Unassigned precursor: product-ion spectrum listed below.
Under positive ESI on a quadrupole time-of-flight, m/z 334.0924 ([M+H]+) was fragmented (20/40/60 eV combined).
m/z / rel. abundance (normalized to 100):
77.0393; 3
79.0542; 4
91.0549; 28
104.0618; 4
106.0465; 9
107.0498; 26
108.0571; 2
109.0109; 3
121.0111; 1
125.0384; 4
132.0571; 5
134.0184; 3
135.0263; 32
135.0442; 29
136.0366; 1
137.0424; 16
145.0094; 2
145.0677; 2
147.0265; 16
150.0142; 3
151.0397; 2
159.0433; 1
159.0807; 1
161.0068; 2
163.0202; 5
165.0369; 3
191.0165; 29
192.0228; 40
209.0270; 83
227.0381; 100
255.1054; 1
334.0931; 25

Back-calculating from [M+H]+, 334.0924 - 1.0073 yields a neutral mass of 333.0851 Da.
At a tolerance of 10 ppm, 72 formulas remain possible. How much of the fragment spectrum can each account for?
C12H11F4N5O2 +0.7 ppm, 93%
C13H15F3N3O2P -0.8 ppm, 91%
C14H17F2NO4S +1.5 ppm, 99%
C15H13F2N5S -2.5 ppm, 93%
C10H16FN7OS2 +2.8 ppm, 98%
Tie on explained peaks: C14H17F2NO4S vs C10H16FN7OS2. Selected C14H17F2NO4S at +1.5 ppm, RDBE 6.
With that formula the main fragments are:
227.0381 C10H11O4S+, loss of C4H7F2N
209.0270 C10H9O3S+, loss of C4H9F2NO
191.0165 C10H7O2S+, loss of C4H11F2NO2
147.0265 C9H7S+, loss of C5H11F2NO4
137.0424 C8H9S+, loss of C6H9F2NO4
135.0263 C8H7S+, loss of C6H11F2NO4
132.0571 C9H8O+, loss of C5H10F2NO3S
106.0465 C4H6F2N+, loss of C10H12O4S
104.0618 C8H8+, loss of C6H10F2NO4S
Suggested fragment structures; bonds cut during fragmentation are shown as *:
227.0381 *S(=O)(=O)c1cc(C(=O)O)ccc1C(C)C
209.0270 *C(=O)c1ccc(C(C)C)c(S(*)(=O)=O)c1
106.0465 *N1CC(F)C(F)C1
With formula C14H17F2NO4S, the structure that explains the spectrum is CC(C)c1ccc(C(=O)O)cc1S(=O)(=O)N1CC(F)C(F)C1.
